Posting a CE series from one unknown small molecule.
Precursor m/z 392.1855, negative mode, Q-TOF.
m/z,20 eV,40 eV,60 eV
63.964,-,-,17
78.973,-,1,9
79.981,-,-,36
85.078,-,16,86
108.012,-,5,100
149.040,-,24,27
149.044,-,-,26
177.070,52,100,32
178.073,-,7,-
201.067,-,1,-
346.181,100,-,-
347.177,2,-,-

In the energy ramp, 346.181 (C15H28N3O4S-) starts as the base peak and 108.012 (C2H6NO2S-) ends as it.
- What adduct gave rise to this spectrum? [M+HCOO]-
- Exercise: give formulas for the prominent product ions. 346.181 C15H28N3O4S-; 177.070 C6H13N2O2S-; 108.012 C2H6NO2S-; 85.078 C4H9N2-; 79.981 H2NO2S-; 63.964 O2S-
- Composition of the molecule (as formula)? C15H29N3O4S
- What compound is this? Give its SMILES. CCS(=O)(=O)N1CCN(C(=O)NC2CC(C)(C)OC2(C)C)CC1
- Any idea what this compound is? 4-(ethanesulfonyl)-N-(2,2,5,5-tetramethyloxolan-3-yl)piperazine-1-carboxamide
